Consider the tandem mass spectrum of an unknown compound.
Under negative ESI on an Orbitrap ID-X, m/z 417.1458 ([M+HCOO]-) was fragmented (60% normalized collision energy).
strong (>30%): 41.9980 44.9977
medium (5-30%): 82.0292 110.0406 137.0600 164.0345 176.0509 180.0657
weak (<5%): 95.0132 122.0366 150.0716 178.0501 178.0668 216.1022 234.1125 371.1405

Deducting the [M+HCOO]- adduct from the precursor gives 417.1458 - 44.9982 = 372.1476 Da.
Mass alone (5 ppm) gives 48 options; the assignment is C20H21FN2O4, error -2.5 ppm, RDBE 11.
Diagnostic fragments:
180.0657 C9H10NO3-, loss of C12H12FNO3
164.0345 C8H6NO3-, loss of C13H16FNO3
137.0600 C8H9O2-, loss of C13H13FN2O4
122.0366 C7H6O2-, loss of C14H16FN2O4
110.0406 C6H5FN-, loss of C15H17NO6
82.0292 C4H4NO-, loss of C17H18FNO5
41.9980 CNO-, loss of C20H22FNO5; cyanate
Assign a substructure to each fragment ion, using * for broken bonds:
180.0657 *NC(=O)c1cc(OC)cc(OC)c1
137.0600 *c1cc(OC)cc(OC)c1
110.0406 *N(*)c1ccc(F)cc1
82.0292 *C1CC(=O)N(*)C1
Verdict: O(C)c1cc(OC)cc(C(=O)NCC2CC(=O)N(c3ccc(F)cc3)C2)c1 (formula C20H21FN2O4).
